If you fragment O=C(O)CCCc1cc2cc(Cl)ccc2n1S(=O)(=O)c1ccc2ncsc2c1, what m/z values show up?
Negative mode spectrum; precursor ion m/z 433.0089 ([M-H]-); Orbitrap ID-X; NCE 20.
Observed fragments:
        mz  abundance        Ion
--------------------------------
  134.0073          2
  190.0427         24  C11H9ClN-
  197.9686        100 C7H4NO2S2-
  234.0321          5 C12H9ClNO2-
  297.0249         39
  309.0248         11
  323.0045          2
  325.0559         15
  351.0346          7
  369.0454         23
  433.0071         16 C19H14ClN2O4S2-
